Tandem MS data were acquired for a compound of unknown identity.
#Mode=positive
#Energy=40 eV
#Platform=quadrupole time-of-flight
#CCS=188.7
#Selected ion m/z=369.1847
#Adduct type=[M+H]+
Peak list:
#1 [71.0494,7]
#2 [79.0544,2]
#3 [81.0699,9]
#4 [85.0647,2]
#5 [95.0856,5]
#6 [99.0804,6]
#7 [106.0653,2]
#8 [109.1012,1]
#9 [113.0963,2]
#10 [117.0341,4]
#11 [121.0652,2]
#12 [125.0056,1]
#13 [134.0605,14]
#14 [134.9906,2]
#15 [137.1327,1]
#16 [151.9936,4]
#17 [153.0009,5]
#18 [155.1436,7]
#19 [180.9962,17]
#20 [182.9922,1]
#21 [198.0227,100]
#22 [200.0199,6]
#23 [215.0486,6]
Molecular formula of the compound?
C18H28N2O4S
What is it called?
N-[(2-tert-butyloxan-3-yl)methyl]-4-methyl-3-sulfamoylbenzamide
Predicted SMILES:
Cc1ccc(C(=O)NCC2CCCOC2C(C)(C)C)cc1S(N)(=O)=O
